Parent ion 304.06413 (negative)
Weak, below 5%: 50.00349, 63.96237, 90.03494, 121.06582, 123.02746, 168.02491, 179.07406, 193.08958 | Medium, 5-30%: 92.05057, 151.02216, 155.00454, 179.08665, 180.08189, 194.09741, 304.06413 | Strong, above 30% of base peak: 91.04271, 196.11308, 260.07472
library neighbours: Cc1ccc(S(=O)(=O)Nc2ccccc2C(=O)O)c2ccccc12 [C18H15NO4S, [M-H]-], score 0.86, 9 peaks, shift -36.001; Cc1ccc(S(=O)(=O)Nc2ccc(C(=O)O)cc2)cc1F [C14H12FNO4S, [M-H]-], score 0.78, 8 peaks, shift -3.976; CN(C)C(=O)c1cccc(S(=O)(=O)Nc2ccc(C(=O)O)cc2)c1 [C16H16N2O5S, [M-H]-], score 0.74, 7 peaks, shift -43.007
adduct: [M-H]-
candidate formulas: C13H17F2NOS2 (-1.8 ppm), C15H15NO4S (-2.5 ppm), C19H7N5 (+4.1 ppm), C9H20ClNO6S (+4.7 ppm); 25 CHNOPSFCl formulas within 5 ppm
formula: C15H15NO4S
fragments: 260.07472 C14H14NO2S-, 92.05057 C6H6N-, 91.04271 C6H5N-
smiles: Cc1ccc(C)c(S(=O)(=O)Nc2ccccc2C(=O)O)c1
instrument: Orbitrap ID-X, MSn scans merged into one pseudo-MS2
collision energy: stepped or merged NCE 20/30/40/45/60
